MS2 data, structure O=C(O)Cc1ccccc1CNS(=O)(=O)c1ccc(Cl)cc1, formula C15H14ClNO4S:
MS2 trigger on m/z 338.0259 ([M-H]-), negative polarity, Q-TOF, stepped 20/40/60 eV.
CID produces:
mass/charge, height, Ion
79.9792, 2, H2NO2S-
111.0012, 2, C6H4Cl-
126.0112, 19, 
189.9736, 100, C6H5ClNO2S-
294.0370, 93, C14H13ClNO2S-
CCS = 251.9
